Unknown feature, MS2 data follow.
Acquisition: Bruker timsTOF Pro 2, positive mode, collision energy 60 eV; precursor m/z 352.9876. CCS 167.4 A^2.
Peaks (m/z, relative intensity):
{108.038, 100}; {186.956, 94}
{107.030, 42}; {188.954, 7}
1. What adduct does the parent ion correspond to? [M+H]+
2. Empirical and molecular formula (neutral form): C13H10BrFN4S
3. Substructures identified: thioether; benzene ring; pyrazole; pyrimidine; aryl fluoride; aryl bromide
4. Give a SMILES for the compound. Cn1ncc2c(SCc3ccc(F)c(Br)c3)ncnc21
